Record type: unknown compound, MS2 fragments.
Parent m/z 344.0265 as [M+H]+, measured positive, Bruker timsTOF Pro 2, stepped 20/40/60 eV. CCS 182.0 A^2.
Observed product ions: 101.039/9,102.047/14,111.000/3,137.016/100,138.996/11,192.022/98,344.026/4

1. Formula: C16H10ClN3O2S
2. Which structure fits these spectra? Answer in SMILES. O=c1c2sccc2ncn1Cc1ncc(-c2ccc(Cl)cc2)o1
